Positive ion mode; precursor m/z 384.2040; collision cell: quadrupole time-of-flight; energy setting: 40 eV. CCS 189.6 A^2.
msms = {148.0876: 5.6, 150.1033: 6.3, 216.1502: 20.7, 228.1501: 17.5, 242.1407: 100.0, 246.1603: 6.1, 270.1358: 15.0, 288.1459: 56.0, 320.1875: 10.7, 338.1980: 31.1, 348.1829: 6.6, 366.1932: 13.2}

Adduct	[M+H]+
Precursor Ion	C20H26N5O3+
Formula	C20H25N5O3
Groups	carboxylic acid, amide, aniline nitrogen, pyridine, piperidine, pyrazole
Smiles	O=C(O)c1cccc(N2CCCC(c3n[nH]cc3NC(=O)C3CCCC3)C2)n1
